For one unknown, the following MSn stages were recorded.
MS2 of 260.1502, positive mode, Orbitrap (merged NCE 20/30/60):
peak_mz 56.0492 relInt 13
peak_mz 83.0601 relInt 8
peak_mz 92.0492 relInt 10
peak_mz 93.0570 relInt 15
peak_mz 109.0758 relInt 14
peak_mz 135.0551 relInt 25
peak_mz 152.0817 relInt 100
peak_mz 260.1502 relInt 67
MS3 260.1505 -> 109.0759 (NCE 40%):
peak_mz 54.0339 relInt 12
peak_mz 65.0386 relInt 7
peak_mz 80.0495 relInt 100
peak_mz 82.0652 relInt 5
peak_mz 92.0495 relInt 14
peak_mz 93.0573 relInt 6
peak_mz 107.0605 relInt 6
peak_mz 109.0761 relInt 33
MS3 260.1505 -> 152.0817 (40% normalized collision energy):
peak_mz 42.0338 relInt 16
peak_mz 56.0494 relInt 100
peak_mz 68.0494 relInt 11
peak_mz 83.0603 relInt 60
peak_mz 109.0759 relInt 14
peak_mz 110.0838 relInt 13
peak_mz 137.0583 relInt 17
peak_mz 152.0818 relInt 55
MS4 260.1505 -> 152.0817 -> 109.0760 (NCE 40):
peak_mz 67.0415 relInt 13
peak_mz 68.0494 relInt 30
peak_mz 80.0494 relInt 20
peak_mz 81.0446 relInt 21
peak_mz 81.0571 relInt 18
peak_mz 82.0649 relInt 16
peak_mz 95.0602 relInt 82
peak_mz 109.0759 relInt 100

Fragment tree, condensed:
C13H18N5O+ -(C7H9N3O)-> C6H9N2+
C13H18N5O+ -(C6H8N2)-> C7H10N3O+ -(CHNO)-> C6H9N2+
Question: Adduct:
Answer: [M+H]+
Question: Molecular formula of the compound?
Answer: C13H17N5O
Question: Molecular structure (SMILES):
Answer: Cc1nn(C)c(C)c1NC(=O)NCc1cccnc1
Question: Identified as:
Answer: 1-[(pyridin-3-yl)methyl]-3-(1,3,5-trimethyl-1H-pyrazol-4-yl)urea
